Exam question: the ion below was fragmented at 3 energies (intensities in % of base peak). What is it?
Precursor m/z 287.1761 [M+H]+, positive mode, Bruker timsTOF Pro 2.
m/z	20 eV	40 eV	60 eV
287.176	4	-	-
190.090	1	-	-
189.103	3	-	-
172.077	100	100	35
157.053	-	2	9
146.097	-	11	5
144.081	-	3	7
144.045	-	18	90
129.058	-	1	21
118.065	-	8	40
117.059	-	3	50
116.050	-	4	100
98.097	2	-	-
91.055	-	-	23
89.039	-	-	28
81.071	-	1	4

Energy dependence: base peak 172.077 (C11H10NO+) at low CE -> 116.050 (C8H6N+) at high CE.
Question: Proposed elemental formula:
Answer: C17H22N2O2
Question: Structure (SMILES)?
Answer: CCn1cc(C(=O)NC2(CO)CCCC2)c2ccccc21
Question: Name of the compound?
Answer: 1-ethyl-N-[1-(hydroxymethyl)cyclopentyl]-1H-indole-3-carboxamide
